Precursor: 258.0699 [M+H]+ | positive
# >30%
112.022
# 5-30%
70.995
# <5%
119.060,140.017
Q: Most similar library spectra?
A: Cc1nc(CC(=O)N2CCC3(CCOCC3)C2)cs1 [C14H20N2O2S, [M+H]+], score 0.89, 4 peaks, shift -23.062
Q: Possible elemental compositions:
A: C13H11N3OS (+1.3 ppm), C8H6F3N7 (-4.1 ppm), C10H9F2N3O3 (+5.5 ppm); 25 CHNOPSFCl formulas within 10 ppm
Q: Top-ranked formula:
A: C13H11N3OS
Q: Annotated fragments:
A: 112.022 C5H6NS+
Q: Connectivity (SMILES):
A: Cc1nc(CC(=O)Nc2ccc(C#N)cc2)cs1
Q: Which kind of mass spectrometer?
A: Bruker timsTOF Pro 2
Q: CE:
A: 40 eV
Q: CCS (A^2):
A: 165.4
